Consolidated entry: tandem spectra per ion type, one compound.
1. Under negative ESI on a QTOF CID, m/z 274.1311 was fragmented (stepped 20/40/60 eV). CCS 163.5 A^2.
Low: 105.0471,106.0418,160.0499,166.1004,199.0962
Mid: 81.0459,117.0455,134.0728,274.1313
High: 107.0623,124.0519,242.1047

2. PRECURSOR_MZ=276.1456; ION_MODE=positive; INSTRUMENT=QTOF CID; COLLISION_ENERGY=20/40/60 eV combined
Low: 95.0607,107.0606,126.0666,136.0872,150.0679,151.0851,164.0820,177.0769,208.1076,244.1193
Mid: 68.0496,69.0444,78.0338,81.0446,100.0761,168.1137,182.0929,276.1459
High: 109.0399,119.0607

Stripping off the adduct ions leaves 275.1384 from 274.1311 as [M-H]-; 275.1383 from 276.1456 as [M+H]+.
Question: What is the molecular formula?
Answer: C13H17N5O2
Question: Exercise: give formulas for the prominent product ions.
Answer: from the [M-H]- precursor, 242.1047 C12H12N5O-; 134.0728 C7H8N3-; 124.0519 C5H6N3O-; 107.0623 C6H7N2-; 81.0459 C4H5N2-
Question: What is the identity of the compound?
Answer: 4-[(4R)-2-(1H-imidazol-2-yl)-4-methoxypyrrolidine-1-carbonyl]-2-methyl-1H-imidazole
Question: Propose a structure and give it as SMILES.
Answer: c1[nH]c(C)nc1C(=O)N1CC(OC)CC1c1ncc[nH]1
